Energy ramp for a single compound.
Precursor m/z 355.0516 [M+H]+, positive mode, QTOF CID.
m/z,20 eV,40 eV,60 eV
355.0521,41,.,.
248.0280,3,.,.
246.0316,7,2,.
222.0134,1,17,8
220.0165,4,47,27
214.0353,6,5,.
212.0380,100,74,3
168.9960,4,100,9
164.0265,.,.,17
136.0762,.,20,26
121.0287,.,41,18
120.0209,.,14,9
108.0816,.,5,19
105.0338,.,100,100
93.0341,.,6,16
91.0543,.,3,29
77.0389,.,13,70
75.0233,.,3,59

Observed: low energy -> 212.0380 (C9H10NO3S+) base peak; high energy -> 105.0338 (C7H5O+) base peak.
1. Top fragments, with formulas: 212.0380 C9H10NO3S+, 168.9960 C7H5O3S+, 121.0287 C7H5O2+, 105.0338 C7H5O+, 93.0341 C6H5O+, 77.0389 C6H5+, 75.0233 C6H3+
2. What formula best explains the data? C15H15ClN2O4S
3. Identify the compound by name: N-(3-chloro-2-hydroxyphenyl)-3-(ethylsulfamoyl)benzamide
4. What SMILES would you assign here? CCNS(=O)(=O)c1cccc(C(=O)Nc2cccc(Cl)c2O)c1
